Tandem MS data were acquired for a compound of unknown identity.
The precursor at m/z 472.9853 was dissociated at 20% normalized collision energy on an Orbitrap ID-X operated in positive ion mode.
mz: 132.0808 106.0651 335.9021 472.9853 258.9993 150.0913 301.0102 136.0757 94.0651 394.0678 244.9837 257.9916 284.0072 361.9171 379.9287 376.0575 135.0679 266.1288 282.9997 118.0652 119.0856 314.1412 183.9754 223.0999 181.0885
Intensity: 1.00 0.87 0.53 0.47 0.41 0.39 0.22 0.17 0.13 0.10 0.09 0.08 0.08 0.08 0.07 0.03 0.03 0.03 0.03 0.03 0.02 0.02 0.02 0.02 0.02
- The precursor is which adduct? [M+H]+
- Monoisotopic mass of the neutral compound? 471.9786
- Precursor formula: C21H19Br2N2O+
- Exercise: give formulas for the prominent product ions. 335.9021 C13H8Br2N+, 132.0808 C9H10N+, 106.0651 C7H8N+
- Give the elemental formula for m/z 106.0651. C7H8N+
- Loss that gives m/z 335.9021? C8H11NO
- Which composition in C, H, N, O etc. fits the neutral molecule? C21H18Br2N2O
- RDBE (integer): 13
- Name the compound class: Benzenoids > Benzene and substituted derivatives > Biphenyls and derivatives
- Functional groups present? alcohol; aniline nitrogen; benzene ring; indole; aryl bromide
- Connectivity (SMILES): OC(CNc1ccccc1)Cn1c2ccc(Br)cc2c2cc(Br)ccc21
- What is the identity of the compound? P7C3
